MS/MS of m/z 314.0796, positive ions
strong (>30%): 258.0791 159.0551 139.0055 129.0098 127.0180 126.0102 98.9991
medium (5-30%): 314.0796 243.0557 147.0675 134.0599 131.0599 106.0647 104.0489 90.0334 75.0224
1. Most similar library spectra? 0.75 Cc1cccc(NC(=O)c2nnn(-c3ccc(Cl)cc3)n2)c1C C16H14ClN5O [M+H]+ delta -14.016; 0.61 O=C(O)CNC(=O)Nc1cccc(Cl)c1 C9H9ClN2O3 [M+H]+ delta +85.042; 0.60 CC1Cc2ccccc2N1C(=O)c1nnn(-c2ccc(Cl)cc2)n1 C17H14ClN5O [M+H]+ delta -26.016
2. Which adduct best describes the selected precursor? [M+H]+
3. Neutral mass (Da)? 313.0730
4. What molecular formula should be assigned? C15H12ClN5O
5. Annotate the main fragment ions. 134.0599 C8H8NO+, 106.0647 C7H8N+, 104.0489 C7H6N+, 90.0334 C6H4N+, 75.0224 C6H3+
6. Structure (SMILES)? CN(C(=O)c1nnn(-c2ccc(Cl)cc2)n1)c1ccccc1
7. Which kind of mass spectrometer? Orbitrap ID-X
8. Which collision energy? NCE 15/20/60 merged
